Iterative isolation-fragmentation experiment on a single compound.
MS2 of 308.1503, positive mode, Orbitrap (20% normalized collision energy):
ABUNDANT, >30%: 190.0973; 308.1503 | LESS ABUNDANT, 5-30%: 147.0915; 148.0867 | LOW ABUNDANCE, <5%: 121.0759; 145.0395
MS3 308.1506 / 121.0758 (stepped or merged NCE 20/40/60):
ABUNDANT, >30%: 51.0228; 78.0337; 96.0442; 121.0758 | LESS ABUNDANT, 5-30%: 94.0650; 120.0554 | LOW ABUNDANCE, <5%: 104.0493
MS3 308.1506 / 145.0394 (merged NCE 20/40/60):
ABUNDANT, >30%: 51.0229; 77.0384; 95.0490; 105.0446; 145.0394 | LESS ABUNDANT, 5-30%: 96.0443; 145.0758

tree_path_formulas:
C17H18N5O+, minus C10H9N3O gives C7H9N2+
C17H18N5O+, minus C9H13N3 gives C8H5N2O+
1. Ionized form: [M+H]+
2. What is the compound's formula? C17H17N5O
3. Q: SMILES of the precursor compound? c1ccc(-c2noc(N3CCN(c4ccccn4)CC3)n2)cc1
4. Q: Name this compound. 1-(3-PHENYL-1,2,4-OXADIAZOL-5-YL)-4-(PYRIDIN-2-YL)PIPERAZINE
